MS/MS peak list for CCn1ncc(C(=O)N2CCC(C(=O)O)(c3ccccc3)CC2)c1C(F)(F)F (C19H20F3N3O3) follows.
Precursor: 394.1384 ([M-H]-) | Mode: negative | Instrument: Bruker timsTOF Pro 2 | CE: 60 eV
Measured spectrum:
LARGE [>30%]: 134.0094 [C4HF3N2-], 163.0484 [C6H6F3N2-], 322.1165 | MEDIUM [5-30%]: 106.0026, 119.0248 [C6H3N2O-], 120.0322 [C6H4N2O-], 235.0881, 252.1136 [C15H14N3O-]
CCS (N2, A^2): 210.9
